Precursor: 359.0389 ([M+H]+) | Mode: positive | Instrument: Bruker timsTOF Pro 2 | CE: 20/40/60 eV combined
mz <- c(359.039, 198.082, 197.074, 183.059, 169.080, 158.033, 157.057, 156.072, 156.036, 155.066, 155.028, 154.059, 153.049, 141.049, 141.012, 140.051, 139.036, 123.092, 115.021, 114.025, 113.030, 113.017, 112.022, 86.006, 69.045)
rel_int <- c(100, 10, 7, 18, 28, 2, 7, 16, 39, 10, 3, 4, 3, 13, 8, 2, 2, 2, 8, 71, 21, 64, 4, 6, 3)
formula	C15H16Cl2N2O2S
smiles	CC(C)(C)c1ncsc1NC(=O)COc1cc(Cl)ccc1Cl
